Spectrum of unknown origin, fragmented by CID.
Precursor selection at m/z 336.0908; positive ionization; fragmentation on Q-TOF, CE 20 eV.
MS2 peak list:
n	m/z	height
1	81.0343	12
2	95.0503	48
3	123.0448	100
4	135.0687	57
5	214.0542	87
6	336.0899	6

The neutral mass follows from [M+H]+ as 336.0908 - 1.0073 = 335.0835 Da.
Formula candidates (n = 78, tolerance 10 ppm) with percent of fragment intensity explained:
C9H17N7O3S2 +0.3 ppm, 100%
C14H11F2N5O3 +1.6 ppm, 100%
C16H17NO5S +2.3 ppm, 100%
C12H17NO10 -5.1 ppm, 100%
Equal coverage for C16H17NO5S and C12H17NO10 in the MS/MS; the formula we report is C16H17NO5S (+2.3 ppm, RDBE 9).
Taking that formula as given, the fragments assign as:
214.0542 C9H12NO3S+, loss of C7H6O2
135.0687 C8H9NO+, loss of C8H9O4S
123.0448 C7H7O2+, loss of C9H11NO3S
95.0503 C6H7O+, loss of C10H11NO4S
81.0343 C5H5O+, loss of C11H13NO4S
Spectrum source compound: CS(=O)(=O)c1ccc2c(c1)N(C(=O)CCc1ccoc1)CCO2, C16H17NO5S.
